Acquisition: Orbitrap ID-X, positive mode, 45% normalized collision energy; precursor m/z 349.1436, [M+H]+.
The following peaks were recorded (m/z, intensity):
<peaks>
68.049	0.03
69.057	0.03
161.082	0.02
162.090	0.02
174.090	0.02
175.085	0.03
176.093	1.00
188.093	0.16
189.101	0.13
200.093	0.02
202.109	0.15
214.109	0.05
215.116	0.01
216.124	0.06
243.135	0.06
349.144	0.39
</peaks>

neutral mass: 348.1368
precursor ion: C15H21N6O2S+
fragments: 243.135 C12H15N6+; 216.124 C11H14N5+; 214.109 C11H12N5+; 202.109 C10H12N5+; 189.101 C9H11N5+; 188.093 C9H10N5+; 176.093 C8H10N5+; 69.057 C4H7N+
formula: C15H20N6O2S
rdbe: 9
smiles: Cc1cnn(-c2cc(N3CCN(S(=O)(=O)C4CC4)CC3)ncn2)c1
